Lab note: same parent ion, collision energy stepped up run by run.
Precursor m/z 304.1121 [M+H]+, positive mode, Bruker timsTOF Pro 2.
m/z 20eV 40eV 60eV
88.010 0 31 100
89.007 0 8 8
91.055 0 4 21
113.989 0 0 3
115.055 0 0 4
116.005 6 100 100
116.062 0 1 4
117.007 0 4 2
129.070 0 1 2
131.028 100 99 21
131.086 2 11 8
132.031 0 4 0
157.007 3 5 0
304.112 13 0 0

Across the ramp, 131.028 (C4H7N2OS+) is the base peak at the low end and 116.005 (C3H4N2OS+) at the high end.
Can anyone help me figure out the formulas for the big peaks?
131.086 C10H11+; 131.028 C4H7N2OS+; 116.005 C3H4N2OS+; 91.055 C7H7+; 88.010 C2H4N2S+
Provide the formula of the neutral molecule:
C15H17N3O2S
Name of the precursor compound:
3-(5-methoxy-1,3-thiazol-2-yl)-1-(1,2,3,4-tetrahydronaphthalen-2-yl)urea
Please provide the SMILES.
COc1cnc(NC(=O)NC2CCc3ccccc3C2)s1
